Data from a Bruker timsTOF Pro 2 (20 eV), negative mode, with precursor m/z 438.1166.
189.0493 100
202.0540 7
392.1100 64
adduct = [M+HCOO]-
formula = C18H23N3O3S2
fragments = 392.1100 C18H22N3O3S2-; 202.0540 C8H12NO3S-; 189.0493 C10H9N2S-
smiles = Cc1cc(-c2ncccc2NC(=O)NC2CCC(S(C)(=O)=O)CC2)cs1
name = 1-(4-methanesulfonylcyclohexyl)-3-[2-(5-methylthiophen-3-yl)pyridin-3-yl]urea
